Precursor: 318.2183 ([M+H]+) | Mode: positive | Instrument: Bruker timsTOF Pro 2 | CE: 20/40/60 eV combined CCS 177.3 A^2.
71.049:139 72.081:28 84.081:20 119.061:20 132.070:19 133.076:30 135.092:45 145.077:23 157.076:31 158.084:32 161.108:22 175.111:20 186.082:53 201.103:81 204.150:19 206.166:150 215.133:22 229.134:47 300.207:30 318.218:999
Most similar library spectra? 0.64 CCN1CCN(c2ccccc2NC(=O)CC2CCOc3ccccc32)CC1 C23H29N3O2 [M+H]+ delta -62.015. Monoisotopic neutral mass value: 317.2103. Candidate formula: C18H27N3O2. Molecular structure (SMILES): CCN1CCN(c2ccccc2NC(=O)CC2CCCO2)CC1.
